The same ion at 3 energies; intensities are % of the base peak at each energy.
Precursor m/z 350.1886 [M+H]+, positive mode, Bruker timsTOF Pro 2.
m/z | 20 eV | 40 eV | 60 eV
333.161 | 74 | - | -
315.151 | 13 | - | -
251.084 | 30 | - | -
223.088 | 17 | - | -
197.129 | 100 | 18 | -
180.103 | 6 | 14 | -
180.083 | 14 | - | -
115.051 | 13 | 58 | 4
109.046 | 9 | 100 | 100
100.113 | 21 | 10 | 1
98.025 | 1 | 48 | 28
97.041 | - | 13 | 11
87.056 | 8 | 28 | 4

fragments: 333.161 C18H22FN2O3+; 315.151 C18H20FN2O2+; 251.084 C12H12FN2O3+; 223.088 C11H12FN2O2+; 180.083 C10H11FNO+; 115.051 C4H7N2O2+; 109.046 C7H6F+; 100.113 C6H14N+
formula: C18H24FN3O3
smiles: NC(=O)CC(NC(=O)Cc1cccc(F)c1)C(=O)NC1CCCCC1
name: N-cyclohexyl-2-[2-(3-fluorophenyl)acetamido]butanediamide
